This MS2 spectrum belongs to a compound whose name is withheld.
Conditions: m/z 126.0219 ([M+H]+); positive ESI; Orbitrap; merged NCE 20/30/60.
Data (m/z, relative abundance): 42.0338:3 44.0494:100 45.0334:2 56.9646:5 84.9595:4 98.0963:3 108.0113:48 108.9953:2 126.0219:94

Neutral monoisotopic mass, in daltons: 125.0147
What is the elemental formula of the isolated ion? C2H8NO3S+
Can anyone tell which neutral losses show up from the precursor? H2O (water) to 108.0113
Proposed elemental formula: C2H7NO3S
Which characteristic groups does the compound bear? primary amine, sulfonic acid
Enter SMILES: NCCS(=O)(=O)O
Annotated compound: taurine
